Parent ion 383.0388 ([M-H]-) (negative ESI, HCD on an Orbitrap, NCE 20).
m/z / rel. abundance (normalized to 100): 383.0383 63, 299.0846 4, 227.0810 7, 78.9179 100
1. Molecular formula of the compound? C19H17BrN2O2
2. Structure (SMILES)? O=C(Nc1cc2c3c(c1)CCC(=O)N3CCC2)c1ccccc1Br
